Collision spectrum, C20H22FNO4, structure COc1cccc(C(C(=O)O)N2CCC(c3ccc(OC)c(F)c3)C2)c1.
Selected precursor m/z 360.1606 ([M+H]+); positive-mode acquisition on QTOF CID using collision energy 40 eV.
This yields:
peaks = [(109.065, 100), (165.055, 69, "C9H9O3+"), (137.060, 30, "C8H9O2+"), (148.075, 21, "C9H10NO+"), (94.042, 13), (194.098, 11, "C11H13FNO+"), (179.087, 10, "C11H12FO+"), (314.155, 10, "C19H21FNO2+"), (196.114, 10, "C11H15FNO+"), (123.045, 5), (133.029, 5), (77.039, 4), (139.056, 4, "C8H8FO+"), (121.065, 4, "C8H9O+")]
